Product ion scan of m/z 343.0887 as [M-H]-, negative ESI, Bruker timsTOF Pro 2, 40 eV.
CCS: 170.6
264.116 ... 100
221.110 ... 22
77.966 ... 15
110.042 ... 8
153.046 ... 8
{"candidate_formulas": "C15H21ClN2O3S (-0.5 ppm), C13H17FN4O4S (+1.5 ppm), C11H19F6O3P (-4.7 ppm), C13H20N4O3S2 (-5.0 ppm); 94 CHNOPSFCl formulas within 10 ppm", "formula": "C13H17FN4O4S", "groups": "amide, sulfonamide, benzene ring, piperidine, aryl fluoride", "smiles": "NC(=O)c1cc(NC(=O)C2CCN(S(N)(=O)=O)CC2)ccc1F"}
